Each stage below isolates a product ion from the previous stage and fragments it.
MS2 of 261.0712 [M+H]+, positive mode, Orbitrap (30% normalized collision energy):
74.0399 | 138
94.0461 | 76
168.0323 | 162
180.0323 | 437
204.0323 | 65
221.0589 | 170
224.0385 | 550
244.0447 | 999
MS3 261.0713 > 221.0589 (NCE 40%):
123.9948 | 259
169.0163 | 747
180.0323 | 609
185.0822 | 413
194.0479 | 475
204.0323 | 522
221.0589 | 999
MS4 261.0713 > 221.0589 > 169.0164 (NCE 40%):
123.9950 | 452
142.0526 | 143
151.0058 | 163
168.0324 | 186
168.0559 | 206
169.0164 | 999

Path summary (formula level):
C10H12ClF2N4+ -(F2H2)-> C10H10ClN4+
FORMULA	C10H11ClF2N4
SMILES	Cc1nc(NCC(F)(F)CN)c(Cl)cc1C#N
